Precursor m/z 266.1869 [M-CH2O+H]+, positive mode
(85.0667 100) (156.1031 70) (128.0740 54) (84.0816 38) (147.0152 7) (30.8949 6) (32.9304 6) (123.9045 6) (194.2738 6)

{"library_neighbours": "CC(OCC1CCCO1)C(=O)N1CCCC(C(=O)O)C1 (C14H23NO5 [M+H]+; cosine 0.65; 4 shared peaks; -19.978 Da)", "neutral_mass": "295.1896", "candidate_formulas": "C8H25N9OS (-0.3 ppm), C15H25N3O3 (+2.0 ppm), C14H30ClNO3 (-4.2 ppm), C12H29N3O3S (-9.4 ppm); 13 CHNOPSFCl formulas within 10 ppm", "formula": "C15H25N3O3", "fragments": "156.1031 C8H14NO2+; 85.0667 C5H9O+; 84.0816 C5H10N+", "rdbe": "5", "smiles": "COC1CC(CO)N(C(=O)CCn2ccnc2C(C)C)C1", "instrument": "Bruker timsTOF Pro 2", "collision_energy": "40 eV", "ccs": "162.2"}
